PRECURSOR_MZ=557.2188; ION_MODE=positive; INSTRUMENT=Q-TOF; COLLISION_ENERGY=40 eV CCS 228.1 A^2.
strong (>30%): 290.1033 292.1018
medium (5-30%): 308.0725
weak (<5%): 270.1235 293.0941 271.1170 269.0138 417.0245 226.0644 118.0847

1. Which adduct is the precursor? [2M+Na]+
2. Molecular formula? C13H18ClN3O
3. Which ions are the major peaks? 290.1033 C13H18ClN3NaO+
